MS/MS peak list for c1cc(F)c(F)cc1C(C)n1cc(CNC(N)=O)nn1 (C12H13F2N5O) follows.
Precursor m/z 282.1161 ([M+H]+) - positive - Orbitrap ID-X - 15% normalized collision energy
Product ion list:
+++ > 30 %: 99.0666 [C3H7N4+],142.0724 [C4H8N5O+]. ++ 5–30 %: 141.0512 [C8H7F2+],194.0777,239.1104 [C11H13F2N4+],282.1164 [C12H14F2N5O+]. + ≤ 5 %: 125.0458 [C4H5N4O+].
